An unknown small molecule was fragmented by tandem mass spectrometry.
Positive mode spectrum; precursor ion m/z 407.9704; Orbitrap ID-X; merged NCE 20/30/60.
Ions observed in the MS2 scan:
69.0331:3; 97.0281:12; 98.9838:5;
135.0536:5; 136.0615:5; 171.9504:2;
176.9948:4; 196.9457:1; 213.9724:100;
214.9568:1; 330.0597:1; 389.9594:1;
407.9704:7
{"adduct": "[M+H]+", "formula": "C10H11BrN5O6P", "name": "8-Br-cAMP", "smiles": "Nc1ncnc2c1nc(Br)n2C1OC2COP(=O)(O)OC2C1O"}
